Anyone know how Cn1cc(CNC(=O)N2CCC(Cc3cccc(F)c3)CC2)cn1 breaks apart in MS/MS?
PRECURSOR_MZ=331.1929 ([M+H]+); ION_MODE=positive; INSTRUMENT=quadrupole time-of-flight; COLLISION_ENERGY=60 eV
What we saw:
95.0609 : 1.00 "C5H7N2+" | 109.0453 : 0.54 "C7H6F+" | 138.0667 : 0.25 "C6H8N3O+" | 83.0612 : 0.21 "C4H7N2+" | 135.0612 : 0.19 "C9H8F+" | 83.0297 : 0.05 | 115.0547 : 0.05 "C9H7+" | 149.0764 : 0.04 "C10H10F+" | 147.0615 : 0.04 "C10H8F+" | 133.0452 : 0.03 "C9H6F+" | 103.0548 : 0.02
Collision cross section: 172.8
